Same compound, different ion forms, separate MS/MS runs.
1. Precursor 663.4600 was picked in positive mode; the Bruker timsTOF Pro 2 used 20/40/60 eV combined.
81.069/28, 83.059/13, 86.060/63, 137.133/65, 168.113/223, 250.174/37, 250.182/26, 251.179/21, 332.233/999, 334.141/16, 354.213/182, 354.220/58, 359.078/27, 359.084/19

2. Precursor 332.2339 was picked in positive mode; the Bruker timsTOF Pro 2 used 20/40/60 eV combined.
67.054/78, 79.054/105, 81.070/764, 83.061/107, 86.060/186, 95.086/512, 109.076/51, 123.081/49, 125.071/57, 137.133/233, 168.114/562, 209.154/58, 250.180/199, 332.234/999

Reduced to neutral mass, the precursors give 331.2264 from 663.4600 as [2M+H]+, 331.2266 from 332.2339 as [M+H]+.
What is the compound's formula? C19H29N3O2
Which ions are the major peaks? from the [M+H]+ precursor, 250.180 C15H24NO2+, 168.114 C8H14N3O+, 137.133 C10H17+, 95.086 C7H11+, 81.070 C6H9+
Elucidated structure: Cn1cc(C2CN(C(=O)C3CCC4CCCCC4C3)CCO2)cn1
